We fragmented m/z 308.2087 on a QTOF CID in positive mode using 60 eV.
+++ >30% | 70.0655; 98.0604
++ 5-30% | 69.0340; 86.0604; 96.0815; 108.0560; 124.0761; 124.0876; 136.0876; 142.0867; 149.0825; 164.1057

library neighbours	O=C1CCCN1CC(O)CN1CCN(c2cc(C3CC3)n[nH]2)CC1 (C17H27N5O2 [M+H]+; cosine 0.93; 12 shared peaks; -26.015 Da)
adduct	[M+H]+
formula	C15H25N5O2
smiles	N1(CC(O)CN2CCCC2=O)CCN(c2cc(C)[nH]n2)CC1
